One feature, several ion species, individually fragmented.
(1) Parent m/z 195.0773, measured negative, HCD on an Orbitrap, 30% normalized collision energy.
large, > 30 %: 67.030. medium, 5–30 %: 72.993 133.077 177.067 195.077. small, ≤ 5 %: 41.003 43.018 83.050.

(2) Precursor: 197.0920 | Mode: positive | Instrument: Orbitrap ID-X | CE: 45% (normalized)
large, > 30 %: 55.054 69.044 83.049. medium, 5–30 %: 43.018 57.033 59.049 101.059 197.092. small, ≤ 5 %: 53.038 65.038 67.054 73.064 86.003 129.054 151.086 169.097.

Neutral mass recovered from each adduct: 196.0846 from 195.0773 as [M-H]-, 196.0847 from 197.0920 as [M+H]+.
Question: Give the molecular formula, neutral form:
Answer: C9H12N2O3
Question: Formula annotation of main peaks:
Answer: from the [M+H]+ precursor, 101.059 C5H9O2+, 83.049 C5H7O+, 69.044 C3H5N2+, 55.054 C4H7+, 43.018 C2H3O+
Question: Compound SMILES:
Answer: O=C(O)C1CCC(Cn2ccnc2)O1
